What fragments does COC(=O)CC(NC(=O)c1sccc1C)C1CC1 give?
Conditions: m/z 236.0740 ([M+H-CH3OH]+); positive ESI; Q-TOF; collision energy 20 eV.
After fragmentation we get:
30-100%: [125.007]
5-30%: [95.051 194.064]
0-5%: [67.055 127.003]
